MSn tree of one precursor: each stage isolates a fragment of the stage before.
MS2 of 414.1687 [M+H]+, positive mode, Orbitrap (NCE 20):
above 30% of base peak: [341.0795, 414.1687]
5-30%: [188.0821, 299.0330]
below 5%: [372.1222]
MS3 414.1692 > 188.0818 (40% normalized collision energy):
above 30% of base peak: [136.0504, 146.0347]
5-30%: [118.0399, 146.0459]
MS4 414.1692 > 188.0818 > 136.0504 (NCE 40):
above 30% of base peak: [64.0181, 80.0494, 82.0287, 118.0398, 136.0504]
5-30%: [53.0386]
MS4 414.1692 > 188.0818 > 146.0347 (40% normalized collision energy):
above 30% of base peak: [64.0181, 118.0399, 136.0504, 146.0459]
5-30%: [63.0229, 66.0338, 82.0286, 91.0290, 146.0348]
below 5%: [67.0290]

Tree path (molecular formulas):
C21H25ClN5O2+ -(C11H15ClN2O)-> C10H10N3O+ -(C4H4)-> C6H6N3O+
C21H25ClN5O2+ -(C11H15ClN2O)-> C10H10N3O+ -(C3H6)-> C7H4N3O+
Q: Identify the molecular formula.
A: C21H24ClN5O2
Q: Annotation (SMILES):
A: CC(C)CNC(=O)c1ccc(NC(=O)c2cnc3c(cnn3C(C)C)c2)cc1Cl
Q: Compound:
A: N-{3-chloro-4-[(2-methylpropyl)carbamoyl]phenyl}-1-(propan-2-yl)-1H-pyrazolo[3,4-b]pyridine-5-carboxamide
